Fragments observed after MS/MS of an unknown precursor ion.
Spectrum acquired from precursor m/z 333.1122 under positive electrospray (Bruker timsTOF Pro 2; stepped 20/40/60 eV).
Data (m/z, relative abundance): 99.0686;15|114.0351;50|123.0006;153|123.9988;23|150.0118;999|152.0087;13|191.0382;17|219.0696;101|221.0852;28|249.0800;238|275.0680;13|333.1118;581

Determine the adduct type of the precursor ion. [M+H]+. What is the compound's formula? C16H17ClN4O2. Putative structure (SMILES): C1(c2nc(C)no2)CN(Cc2ccc(Cl)cc2C#N)CC(C)O1.
